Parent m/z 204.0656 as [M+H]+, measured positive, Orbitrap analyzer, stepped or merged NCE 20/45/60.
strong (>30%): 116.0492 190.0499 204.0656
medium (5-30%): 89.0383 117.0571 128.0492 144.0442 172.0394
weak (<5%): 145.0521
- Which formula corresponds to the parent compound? C11H9NO3
- Compound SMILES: COc1c(C(=O)O)cnc2ccccc12
